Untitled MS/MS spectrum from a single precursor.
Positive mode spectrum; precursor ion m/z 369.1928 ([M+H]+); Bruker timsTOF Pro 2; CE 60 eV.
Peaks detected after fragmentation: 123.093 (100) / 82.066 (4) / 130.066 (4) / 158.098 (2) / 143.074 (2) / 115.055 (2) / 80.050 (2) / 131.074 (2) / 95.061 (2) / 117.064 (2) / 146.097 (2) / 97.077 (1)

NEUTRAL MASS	368.1848
PRECURSOR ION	C20H25N4O3+
FRAGMENTS	130.066 C9H8N+; 123.093 C7H11N2+; 82.066 C5H8N+
FORMULA	C20H24N4O3
RDBE	11
GROUPS	amide; carbamate; benzene ring; pyrazole
SMILES	Cc1n[nH]c(C)c1C(C)C(=O)N1CCc2c(cccc2N2CCOC2=O)C1
